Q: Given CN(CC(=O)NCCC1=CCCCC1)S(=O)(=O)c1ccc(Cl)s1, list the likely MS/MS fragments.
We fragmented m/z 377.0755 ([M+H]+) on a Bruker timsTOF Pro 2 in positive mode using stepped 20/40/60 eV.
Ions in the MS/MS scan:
{67.0544[25] [C5H7+]; 109.1016[42] [C8H13+]; 180.9184[100] [C4H2ClO2S2+]; 223.9606[89] [C6H7ClNO2S2+]; 268.9818[29] [C7H10ClN2O3S2+]; 377.0762[84] [C15H22ClN2O3S2+]}
CCS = 186.2
